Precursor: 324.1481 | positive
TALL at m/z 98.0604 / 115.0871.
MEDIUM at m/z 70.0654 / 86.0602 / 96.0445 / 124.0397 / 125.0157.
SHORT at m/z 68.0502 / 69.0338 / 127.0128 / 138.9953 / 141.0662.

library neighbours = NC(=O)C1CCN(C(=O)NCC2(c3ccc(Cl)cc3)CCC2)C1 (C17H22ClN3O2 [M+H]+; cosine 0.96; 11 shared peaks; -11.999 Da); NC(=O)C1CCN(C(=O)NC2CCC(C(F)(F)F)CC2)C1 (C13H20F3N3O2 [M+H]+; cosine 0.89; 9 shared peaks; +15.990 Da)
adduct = [M+H]+
formula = C16H22ClN3O2
fragments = 141.0662 C6H9N2O2+, 125.0157 C7H6Cl+, 124.0397 C6H6NO2+, 115.0871 C5H11N2O+, 98.0604 C5H8NO+, 96.0445 C5H6NO+, 86.0602 C4H8NO+, 70.0654 C4H8N+
diagnostic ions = 125.0157 = chlorobenzyl, 70.0654 = pyrrolinium (proline/pyrrolidine immonium)
groups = amide; urea; benzene ring; pyrrolidine; aryl chloride
smiles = CC(C)(CNC(=O)N1CCC(C(N)=O)C1)c1ccccc1Cl
instrument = Bruker timsTOF Pro 2
collision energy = 40 eV
ccs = 170.4
